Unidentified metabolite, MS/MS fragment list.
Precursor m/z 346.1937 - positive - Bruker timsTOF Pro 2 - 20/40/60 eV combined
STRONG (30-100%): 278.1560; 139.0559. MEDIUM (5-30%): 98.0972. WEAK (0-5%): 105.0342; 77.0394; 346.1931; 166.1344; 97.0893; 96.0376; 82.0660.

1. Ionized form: [M+H]+
2. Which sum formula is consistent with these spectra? C19H24FN3O2
3. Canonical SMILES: c1(OC)ccc(CCC(=O)N2CCCCC2Cn2cccn2)cc1F
